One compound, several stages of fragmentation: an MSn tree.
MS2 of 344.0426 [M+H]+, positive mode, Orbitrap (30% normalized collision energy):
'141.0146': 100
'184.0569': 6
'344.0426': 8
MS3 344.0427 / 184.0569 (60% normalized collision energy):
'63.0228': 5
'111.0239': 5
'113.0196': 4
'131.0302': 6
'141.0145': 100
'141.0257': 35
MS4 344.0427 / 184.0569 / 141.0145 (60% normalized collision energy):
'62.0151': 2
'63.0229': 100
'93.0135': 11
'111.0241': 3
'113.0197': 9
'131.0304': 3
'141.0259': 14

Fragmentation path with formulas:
C14H13ClF2N3OS+, minus C5H5ClN2S gives C9H8F2NO+, minus C2H5N gives C7H3F2O+
What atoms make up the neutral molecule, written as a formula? C14H12ClF2N3OS. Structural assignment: O=C(c1c(F)cccc1F)N1CCN(c2ncc(Cl)s2)CC1.
